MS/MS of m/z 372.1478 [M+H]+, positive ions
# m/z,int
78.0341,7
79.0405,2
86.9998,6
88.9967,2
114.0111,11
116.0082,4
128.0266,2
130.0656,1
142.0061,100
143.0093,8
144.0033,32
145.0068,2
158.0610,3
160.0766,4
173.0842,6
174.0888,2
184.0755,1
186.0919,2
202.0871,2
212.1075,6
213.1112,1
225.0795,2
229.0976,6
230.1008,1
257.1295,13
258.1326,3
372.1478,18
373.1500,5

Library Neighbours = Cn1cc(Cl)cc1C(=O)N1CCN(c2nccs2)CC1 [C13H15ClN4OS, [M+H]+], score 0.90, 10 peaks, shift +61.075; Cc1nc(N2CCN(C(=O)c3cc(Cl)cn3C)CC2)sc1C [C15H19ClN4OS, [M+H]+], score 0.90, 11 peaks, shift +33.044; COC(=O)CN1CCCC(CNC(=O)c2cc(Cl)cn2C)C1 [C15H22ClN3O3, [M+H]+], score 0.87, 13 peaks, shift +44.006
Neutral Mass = 371.1401
Formula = C20H22ClN3O2
Groups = amide, methoxy, benzene ring, indole, piperidine, aryl chloride
Smiles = COc1ccc2[nH]cc(C3CCN(C(=O)c4cc(Cl)cn4C)CC3)c2c1
Instrument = Bruker timsTOF Pro 2
Collision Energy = 20/40/60 eV combined
Ccs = 194.2
